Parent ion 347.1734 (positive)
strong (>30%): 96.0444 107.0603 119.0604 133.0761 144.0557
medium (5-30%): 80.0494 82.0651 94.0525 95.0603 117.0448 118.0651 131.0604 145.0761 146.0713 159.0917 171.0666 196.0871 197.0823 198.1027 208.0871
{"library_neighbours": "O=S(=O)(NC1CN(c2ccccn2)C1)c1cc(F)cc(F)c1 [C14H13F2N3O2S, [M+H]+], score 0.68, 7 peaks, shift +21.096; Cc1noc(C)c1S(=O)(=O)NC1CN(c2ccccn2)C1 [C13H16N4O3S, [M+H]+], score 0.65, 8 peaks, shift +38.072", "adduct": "[M+H]+", "neutral_mass": "346.1654", "candidate_formulas": "C11H24F2N4O6 (-0.8 ppm), C18H18N8 (+2.0 ppm), C17H22F4N2O (-2.0 ppm), C14H26N4O4S (-3.9 ppm); 25 CHNOPSFCl formulas within 5 ppm", "formula": "C18H18N8", "fragments": "159.0917 C10H11N2+; 146.0713 C8H8N3+; 133.0761 C8H9N2+; 119.0604 C7H7N2+; 118.0651 C8H8N+; 107.0603 C6H7N2+; 82.0651 C5H8N+; 80.0494 C5H6N+", "rdbe": "14", "groups": "benzene ring; pyridine; pyrrolidine", "smiles": "c1ccc(NCC2CCN(c3nc4ccccc4n4nnnc34)C2)nc1", "instrument": "Orbitrap ID-X", "collision_energy": "NCE 60"}
